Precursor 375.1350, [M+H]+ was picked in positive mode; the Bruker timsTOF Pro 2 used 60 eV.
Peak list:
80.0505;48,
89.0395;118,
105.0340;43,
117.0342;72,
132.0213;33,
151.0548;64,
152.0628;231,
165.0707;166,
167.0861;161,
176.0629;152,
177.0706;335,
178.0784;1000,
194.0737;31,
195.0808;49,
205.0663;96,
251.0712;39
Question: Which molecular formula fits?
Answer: C22H18N2O4
Question: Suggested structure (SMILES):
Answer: O=C(NCc1cccc(=O)[nH]1)c1ccc2c(c1)CC(c1ccccc1)OC2=O
